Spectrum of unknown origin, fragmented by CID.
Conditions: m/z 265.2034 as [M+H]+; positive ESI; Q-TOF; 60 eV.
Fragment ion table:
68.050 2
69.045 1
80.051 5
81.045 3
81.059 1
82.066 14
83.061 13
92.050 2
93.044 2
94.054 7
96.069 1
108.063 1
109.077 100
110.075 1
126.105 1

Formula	C14H24N4O
Smiles	Cn1cc(CCNC(=O)NC2CCCCCC2)cn1
